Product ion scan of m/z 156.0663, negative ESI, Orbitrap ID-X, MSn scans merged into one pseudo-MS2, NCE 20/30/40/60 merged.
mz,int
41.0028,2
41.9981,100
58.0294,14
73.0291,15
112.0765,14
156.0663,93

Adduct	[M-H]-
Neutral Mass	157.0739
Formula	C7H11NO3
Fragments	112.0765 C6H10NO-; 73.0291 C3H5O2-; 58.0294 C2H4NO-; 41.9981 CNO-
Neutral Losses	CO2 (carbon dioxide) to 112.0765
Groups	carboxylic acid, lactam
Smiles	OC(=O)C(C)C1CCC(=O)N1
